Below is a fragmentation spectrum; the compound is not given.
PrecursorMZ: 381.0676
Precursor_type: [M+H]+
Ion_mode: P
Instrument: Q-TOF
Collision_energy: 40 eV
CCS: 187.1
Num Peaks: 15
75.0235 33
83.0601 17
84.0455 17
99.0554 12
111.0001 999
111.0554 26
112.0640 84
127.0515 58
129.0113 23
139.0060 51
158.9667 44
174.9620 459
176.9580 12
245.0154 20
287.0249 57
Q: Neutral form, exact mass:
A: 380.0598
Q: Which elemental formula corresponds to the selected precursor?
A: C17H18ClN2O4S+
Q: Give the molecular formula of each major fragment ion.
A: 287.0249 C11H12ClN2O3S+; 174.9620 C6H4ClO2S+; 158.9667 C6H4ClOS+; 127.0515 C5H7N2O2+; 112.0640 C5H8N2O+; 111.0001 C6H4Cl+; 75.0235 C6H3+
Q: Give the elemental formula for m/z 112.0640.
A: C5H8N2O+
Q: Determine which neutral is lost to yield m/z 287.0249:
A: C6H6O
Q: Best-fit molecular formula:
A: C17H17ClN2O4S
Q: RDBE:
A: 10
Q: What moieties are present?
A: sulfonamide; carbamate; benzene ring; piperazine; aryl chloride
Q: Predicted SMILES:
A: O=C(Oc1ccccc1)N1CCN(S(=O)(=O)c2cccc(Cl)c2)CC1
